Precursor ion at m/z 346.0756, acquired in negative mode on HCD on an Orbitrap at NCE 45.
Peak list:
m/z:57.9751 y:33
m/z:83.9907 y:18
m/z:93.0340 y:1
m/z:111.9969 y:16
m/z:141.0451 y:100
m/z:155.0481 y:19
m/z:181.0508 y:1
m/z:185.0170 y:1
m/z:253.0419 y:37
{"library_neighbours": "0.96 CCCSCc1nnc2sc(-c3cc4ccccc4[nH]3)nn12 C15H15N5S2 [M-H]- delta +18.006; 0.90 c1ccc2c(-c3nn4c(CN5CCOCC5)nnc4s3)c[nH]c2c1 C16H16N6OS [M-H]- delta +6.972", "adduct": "[M-H]-", "formula": "C18H13N5OS", "precursor_ion": "C18H12N5OS-", "smiles": "c1ccc(OCc2nnc3sc(-c4cc5ccccc5[nH]4)nn23)cc1"}
